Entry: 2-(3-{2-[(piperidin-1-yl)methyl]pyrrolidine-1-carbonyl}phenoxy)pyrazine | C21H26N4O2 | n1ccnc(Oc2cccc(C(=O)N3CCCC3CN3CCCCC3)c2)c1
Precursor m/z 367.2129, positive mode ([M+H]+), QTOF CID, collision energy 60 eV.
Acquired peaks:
(116.0504 13) C8H6N+;(143.0615 13) C9H7N2+;(171.0565 100) C10H7N2O+;(199.0512 48) C11H7N2O2+;
(282.1240 6) C16H16N3O2+
